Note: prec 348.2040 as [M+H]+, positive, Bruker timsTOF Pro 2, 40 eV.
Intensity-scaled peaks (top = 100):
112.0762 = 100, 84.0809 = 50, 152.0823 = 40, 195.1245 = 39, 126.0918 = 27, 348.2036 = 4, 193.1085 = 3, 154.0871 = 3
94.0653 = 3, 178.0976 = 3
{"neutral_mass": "347.1957", "fragments": "152.0823 C7H10N3O+; 112.0762 C6H10NO+; 84.0809 C5H10N+", "formula": "C17H25N5O3", "groups": "amide, methoxy, piperidine, piperazine, pyrimidine", "smiles": "COc1ccnc(N2CCN(C(=O)C3CCN(C(C)=O)CC3)CC2)n1"}
